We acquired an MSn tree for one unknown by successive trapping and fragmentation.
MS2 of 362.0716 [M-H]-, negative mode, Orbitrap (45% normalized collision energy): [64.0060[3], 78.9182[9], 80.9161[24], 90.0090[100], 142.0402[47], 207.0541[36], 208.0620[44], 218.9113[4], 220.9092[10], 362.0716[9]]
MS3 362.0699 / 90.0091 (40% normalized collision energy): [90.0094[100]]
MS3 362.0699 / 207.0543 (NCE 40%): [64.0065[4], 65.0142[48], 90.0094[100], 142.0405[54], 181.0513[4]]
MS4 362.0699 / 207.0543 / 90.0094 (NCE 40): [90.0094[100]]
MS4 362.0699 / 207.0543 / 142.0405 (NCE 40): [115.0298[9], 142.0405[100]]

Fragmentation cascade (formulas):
C18H12N5O2S-, minus C7H7O2S gives C11H5N5-
Q: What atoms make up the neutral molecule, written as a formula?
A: C18H13N5O2S
Q: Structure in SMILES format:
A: Cc1ccccc1S(=O)(=O)Nc1nc2nc3ccccc3n2cc1C#N
